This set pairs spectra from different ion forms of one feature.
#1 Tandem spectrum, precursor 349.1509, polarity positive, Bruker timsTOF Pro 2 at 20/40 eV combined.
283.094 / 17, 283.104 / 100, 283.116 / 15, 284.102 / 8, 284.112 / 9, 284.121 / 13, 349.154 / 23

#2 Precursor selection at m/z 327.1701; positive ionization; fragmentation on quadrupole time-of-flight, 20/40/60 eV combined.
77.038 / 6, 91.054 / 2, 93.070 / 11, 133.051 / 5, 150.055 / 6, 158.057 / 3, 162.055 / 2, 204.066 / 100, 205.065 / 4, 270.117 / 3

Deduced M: 326.1617 from 349.1509 as [M+Na]+, 326.1628 from 327.1701 as [M+H]+.
- What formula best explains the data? C19H22N2O3
- Which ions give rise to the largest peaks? from the [M+Na]+ precursor, 284.112 C14H17N2NaO3+, 283.104 C14H16N2NaO3+
- Candidate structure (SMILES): COc1ccc(NC(=O)C2CC3C=CC2C3)c(C(=O)NC2CC2)c1
